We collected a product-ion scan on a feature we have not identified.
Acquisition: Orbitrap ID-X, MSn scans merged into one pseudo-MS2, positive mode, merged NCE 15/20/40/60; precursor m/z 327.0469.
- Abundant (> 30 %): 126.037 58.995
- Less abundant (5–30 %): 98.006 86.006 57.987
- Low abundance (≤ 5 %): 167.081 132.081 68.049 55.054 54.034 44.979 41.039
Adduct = [M+H]+
Formula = C13H14N2O4S2
Smiles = c1(C(=O)O)cccc(S(=O)(=O)NC(C)(C)c2nccs2)c1
